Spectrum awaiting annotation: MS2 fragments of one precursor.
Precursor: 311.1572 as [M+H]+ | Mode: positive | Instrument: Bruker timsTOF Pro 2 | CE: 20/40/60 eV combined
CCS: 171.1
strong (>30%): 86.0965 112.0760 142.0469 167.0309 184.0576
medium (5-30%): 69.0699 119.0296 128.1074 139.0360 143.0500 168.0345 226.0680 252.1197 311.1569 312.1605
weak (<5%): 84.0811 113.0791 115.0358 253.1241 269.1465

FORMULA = C16H20F2N2O2
SMILES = CC(=O)NC(CC(=O)N1CCCC1C)c1ccc(F)cc1F
NAME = N-[1-(2,4-difluorophenyl)-3-(2-methylpyrrolidin-1-yl)-3-oxopropyl]acetamide
